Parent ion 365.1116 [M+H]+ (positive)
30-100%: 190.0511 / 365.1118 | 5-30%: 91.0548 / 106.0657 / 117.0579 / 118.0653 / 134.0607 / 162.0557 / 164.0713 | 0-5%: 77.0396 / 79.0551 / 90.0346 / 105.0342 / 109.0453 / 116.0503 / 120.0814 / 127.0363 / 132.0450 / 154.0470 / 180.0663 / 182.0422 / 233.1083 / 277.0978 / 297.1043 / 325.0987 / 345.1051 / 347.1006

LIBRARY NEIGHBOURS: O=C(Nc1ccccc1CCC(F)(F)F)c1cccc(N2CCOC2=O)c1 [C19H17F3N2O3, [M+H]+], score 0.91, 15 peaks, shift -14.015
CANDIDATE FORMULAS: C18H15F3N2O3 (+2.3 ppm), C12H20N4O7S (-2.6 ppm), C13H21F5N2S2 (-6.3 ppm), C13H18F2N4O4S (+7.3 ppm), C8H19ClF2N8O2S (+9.6 ppm); 128 CHNOPSFCl formulas within 10 ppm
FORMULA: C18H15F3N2O3
PRECURSOR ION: C18H16F3N2O3+
SMILES: c1ccc(NC(=O)c2cccc(N3CCOC3=O)c2)c(CC(F)(F)F)c1
NAME: 3-(2-oxo-1,3-oxazolidin-3-yl)-N-[2-(2,2,2-trifluoroethyl)phenyl]benzamide
INSTRUMENT: Bruker timsTOF Pro 2
COLLISION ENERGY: 20/40/60 eV combined
CCS: 179.8
